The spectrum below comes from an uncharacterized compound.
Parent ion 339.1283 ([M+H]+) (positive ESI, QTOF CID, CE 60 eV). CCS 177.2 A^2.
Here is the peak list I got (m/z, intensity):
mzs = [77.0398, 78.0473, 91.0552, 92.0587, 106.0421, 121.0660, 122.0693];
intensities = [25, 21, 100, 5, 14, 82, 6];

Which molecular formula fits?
C18H18N4OS
SMILES:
C=CCn1c(SCc2cccc(OC)c2)nnc1-c1ccccn1
